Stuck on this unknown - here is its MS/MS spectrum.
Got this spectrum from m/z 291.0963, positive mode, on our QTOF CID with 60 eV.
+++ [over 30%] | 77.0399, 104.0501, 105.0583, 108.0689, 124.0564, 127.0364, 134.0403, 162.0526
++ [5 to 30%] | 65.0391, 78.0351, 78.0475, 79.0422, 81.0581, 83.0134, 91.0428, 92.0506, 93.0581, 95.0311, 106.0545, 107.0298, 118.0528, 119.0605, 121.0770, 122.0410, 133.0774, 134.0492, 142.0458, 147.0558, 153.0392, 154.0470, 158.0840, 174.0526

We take [M+H]+, so the intact neutral weighs 291.0963 - 1.0073 = 290.0890 Da.
Of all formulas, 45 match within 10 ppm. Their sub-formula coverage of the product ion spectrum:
C12H16F2N2O2S -3.6 ppm, 100%
C12H13F3N2O3 +4.1 ppm, 100%
C10H10F4N6 -4.4 ppm, 98%
C8H12F2N8S +5.7 ppm, 96%
Candidate C12H13F3N2O3 preferred (+4.1 ppm, RDBE 6); candidates such as C12H16F2N2O2S achieve the same coverage only with more heteroatom kinds.
MS2 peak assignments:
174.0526 C8H7F3N+, loss of C4H7NO3
158.0840 C10H10N2+, loss of C2H4F3O3
147.0558 C8H7N2O+, loss of C4H7F3O2
134.0403 C8H5FN+, loss of C4H9F2NO3
119.0605 C7H7N2+, loss of C5H7F3O3
118.0528 C7H6N2+, loss of C5H8F3O3
Fragmentation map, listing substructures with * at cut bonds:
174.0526 *c1cccc(NCC(F)(F)F)c1
147.0558 *CNc1cccc(NC(*)=O)c1
119.0605 *CNc1cccc(N*)c1
118.0528 *CNc1cccc(N*)c1
Everything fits CC(C(=O)O)C(=O)Nc1cccc(NCC(F)(F)F)c1, a C12H13F3N2O3 molecule.
